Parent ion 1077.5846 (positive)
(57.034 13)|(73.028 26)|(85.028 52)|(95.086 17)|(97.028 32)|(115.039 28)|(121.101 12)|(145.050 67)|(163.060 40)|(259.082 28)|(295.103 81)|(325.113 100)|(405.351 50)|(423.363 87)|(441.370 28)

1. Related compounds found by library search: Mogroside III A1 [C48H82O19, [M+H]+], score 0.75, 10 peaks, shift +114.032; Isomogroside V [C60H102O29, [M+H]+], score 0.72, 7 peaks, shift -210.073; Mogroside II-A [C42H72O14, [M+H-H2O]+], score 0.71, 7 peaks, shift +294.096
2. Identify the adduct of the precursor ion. [M+H]+
3. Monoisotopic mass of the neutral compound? 1076.5767
4. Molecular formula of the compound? C53H88O22
5. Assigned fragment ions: 325.113 C12H21O10+; 295.103 C11H19O9+; 259.082 C11H15O7+; 163.060 C6H11O5+; 145.050 C6H9O4+; 115.039 C5H7O3+; 97.028 C5H5O2+; 85.028 C4H5O2+
6. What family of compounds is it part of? Prenol lipids / Terpene glycosides
7. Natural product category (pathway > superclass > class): Terpenoids; Triterpenoids; Oleanane triterpenoids
8. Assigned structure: CC1(C)CCC2(COC3OC(CO)C(O)C(O)C3O)C(O)CC3(C)C(=CCC4C5(C)CCC(OC6OC(COC7OC(COC8OCC(O)C(O)C8O)C(O)C(O)C7O)C(O)C(O)C6O)C(C)(C)C5CCC43C)C2C1
9. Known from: Gymnema sylvestre
10. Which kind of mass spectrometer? Orbitrap ID-X, MSn scans merged into one pseudo-MS2
11. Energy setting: merged NCE 15/20/40/60
